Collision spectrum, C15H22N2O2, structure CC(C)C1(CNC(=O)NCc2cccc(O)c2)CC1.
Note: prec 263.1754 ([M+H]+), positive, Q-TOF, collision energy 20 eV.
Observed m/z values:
big peaks [30-100%]	114.128 [C7H16N+], 263.176 [C15H23N2O2+]
mid-size peaks [5-30%]	97.101 [C7H13+], 107.050 [C7H7O+], 151.077, 167.081 [C8H11N2O2+], 179.082 [C9H11N2O2+]
small peaks [0-5%]	72.080 [C4H10N+], 136.052
